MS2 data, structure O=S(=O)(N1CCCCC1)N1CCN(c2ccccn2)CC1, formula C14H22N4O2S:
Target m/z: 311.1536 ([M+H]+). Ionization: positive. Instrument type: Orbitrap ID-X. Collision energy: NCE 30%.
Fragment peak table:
mz: 226.064, 162.102, 311.153, 95.060, 119.060, 107.060, 133.076, 135.091, 131.060
RA: 100, 75, 46, 20, 6, 5, 3, 2, 2
assignment: C9H12N3O2S+, C9H12N3+, C14H23N4O2S+, C5H7N2+, C7H7N2+, C6H7N2+, C8H9N2+, C8H11N2+, C8H7N2+
